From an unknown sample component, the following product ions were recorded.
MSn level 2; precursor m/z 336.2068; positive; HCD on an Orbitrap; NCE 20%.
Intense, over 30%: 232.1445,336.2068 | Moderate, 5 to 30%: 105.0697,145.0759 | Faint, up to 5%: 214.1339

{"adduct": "[M+H]+", "formula": "C21H25N3O", "smiles": "CC(C)C(=O)NCCc1nc2ccccc2n1C(C)c1ccccc1"}
